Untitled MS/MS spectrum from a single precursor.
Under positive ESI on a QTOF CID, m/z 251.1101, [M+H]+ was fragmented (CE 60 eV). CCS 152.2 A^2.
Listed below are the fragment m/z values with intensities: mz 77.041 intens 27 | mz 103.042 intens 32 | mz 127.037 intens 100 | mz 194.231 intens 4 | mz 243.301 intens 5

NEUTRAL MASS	250.1030
PRECURSOR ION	C12H13F2N4+
FRAGMENTS	127.037 C7H5F2+
FORMULA	C12H12F2N4
RDBE	8
GROUPS	secondary amine; benzene ring; aryl fluoride
SMILES	Fc1cccc(Cc2nnc3n2CCNC3)c1F
NAME	3-[(2,3-difluorophenyl)methyl]-5H,6H,7H,8H-[1,2,4]triazolo[4,3-a]pyrazine
